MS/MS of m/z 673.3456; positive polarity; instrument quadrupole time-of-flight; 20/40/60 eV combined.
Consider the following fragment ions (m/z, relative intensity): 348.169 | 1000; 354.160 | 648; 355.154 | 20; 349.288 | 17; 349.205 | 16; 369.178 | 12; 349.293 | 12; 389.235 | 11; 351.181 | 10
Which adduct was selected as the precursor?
[2M+Na]+
Elemental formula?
C19H23N3O2
What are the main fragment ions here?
348.169 C19H23N3NaO2+
